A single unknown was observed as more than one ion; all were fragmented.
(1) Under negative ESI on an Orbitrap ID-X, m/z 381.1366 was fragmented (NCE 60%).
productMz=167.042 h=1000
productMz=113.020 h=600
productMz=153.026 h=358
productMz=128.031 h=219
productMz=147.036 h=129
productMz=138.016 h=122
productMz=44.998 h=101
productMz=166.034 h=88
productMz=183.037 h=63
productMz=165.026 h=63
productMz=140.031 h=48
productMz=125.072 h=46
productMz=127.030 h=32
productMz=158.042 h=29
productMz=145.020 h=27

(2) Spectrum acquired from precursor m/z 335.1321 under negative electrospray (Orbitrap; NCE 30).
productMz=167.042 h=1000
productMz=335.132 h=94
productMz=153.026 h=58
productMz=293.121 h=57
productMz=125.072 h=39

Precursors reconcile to 336.1384 from 381.1366 as [M+HCOO]-, 336.1394 from 335.1321 as [M-H]-.
Q: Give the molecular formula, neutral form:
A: C16H18F2N4O2
Q: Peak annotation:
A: from the [M+HCOO]- precursor, 167.042 C8H5F2N2-; 166.034 C8H4F2N2-; 153.026 C7H3F2N2-; 147.036 C8H4FN2-; 138.016 C7H2F2N-
Q: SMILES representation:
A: CC(=O)N1CCC(NC(=O)Cn2cnc3cc(F)c(F)cc32)CC1
